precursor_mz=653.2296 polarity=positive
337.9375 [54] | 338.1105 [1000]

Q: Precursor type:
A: [2M+Na]+
Q: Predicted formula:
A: C14H16F3N3O2
Q: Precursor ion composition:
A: C28H32F6N6NaO4+
Q: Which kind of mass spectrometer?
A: Bruker timsTOF Pro 2
Q: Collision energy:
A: 20 eV
Q: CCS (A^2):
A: 236.6
